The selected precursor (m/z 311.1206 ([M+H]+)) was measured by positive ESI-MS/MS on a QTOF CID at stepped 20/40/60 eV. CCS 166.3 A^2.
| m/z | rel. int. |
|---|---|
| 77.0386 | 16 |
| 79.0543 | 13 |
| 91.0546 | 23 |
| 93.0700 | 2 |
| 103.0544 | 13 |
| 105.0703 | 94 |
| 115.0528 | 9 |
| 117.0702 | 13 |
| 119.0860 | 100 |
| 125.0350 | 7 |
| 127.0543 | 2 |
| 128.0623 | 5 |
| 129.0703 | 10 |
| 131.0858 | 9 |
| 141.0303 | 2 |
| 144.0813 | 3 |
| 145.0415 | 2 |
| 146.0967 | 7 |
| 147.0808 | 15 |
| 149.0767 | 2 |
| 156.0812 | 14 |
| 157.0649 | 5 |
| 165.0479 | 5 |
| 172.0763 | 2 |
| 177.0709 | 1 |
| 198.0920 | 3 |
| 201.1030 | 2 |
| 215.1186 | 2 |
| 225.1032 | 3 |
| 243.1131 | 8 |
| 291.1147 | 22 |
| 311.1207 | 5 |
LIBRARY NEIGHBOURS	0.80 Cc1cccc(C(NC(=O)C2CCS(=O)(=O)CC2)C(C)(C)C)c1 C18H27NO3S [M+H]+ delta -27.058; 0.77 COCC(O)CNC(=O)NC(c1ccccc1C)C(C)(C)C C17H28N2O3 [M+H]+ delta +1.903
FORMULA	C15H16F2N2O3
SMILES	C(F)(F)Oc1noc(C)c1NC(=O)CCc1cccc(C)c1
